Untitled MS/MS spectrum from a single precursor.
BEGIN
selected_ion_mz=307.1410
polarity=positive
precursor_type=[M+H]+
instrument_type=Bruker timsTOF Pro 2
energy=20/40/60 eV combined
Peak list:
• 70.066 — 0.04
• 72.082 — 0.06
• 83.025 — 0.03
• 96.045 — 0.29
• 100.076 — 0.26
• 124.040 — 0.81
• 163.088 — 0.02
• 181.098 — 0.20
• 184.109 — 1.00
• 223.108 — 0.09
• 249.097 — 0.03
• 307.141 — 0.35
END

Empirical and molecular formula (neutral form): C14H18N4O4
Elucidated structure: Cc1noc(C2CN(C(=O)Cc3cc(C)on3)CC(C)O2)n1
